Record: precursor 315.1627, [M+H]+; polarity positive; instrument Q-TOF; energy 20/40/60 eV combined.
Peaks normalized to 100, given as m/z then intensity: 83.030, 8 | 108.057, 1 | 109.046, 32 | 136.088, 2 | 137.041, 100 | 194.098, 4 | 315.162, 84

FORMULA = C17H19FN4O
SMILES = Cc1ccc(F)c(C(=O)N2CCCN(c3ncccn3)CC2)c1
